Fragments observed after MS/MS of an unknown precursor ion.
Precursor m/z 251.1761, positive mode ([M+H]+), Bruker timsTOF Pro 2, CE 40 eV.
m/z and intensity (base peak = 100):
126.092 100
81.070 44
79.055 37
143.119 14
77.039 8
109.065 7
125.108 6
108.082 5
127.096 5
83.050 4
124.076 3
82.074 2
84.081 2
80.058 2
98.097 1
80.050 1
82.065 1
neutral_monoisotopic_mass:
250.1681
Write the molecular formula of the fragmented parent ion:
C14H23N2O2+
Which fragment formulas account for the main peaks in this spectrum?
143.119 C7H15N2O+; 126.092 C7H12NO+; 81.070 C6H9+; 79.055 C6H7+; 77.039 C6H5+
Composition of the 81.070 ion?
C6H9+
Which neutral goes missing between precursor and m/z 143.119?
C7H8O
Telltale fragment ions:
84.081 = tetrahydropyridinium (piperidine type)
Formula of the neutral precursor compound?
C14H22N2O2
Sum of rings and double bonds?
5
Substructure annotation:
amide; piperidine
Structure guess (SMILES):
NC(=O)CC1CCCN(C(=O)C2CC2C2CC2)C1
Compound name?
2-{1-[(1R,2S)-[1,1'-bi(cyclopropane)]-2-carbonyl]piperidin-3-yl}acetamide
